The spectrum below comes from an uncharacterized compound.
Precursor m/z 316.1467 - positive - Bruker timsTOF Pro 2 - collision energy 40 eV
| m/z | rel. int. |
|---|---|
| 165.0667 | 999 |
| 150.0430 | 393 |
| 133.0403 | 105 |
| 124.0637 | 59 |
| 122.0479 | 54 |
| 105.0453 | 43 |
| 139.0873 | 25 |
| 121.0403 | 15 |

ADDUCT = [M+H]+
FORMULA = C17H18FN3O2
SMILES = COc1ccc(NC(=O)NC2CC2c2cccc(F)c2)c(C)n1
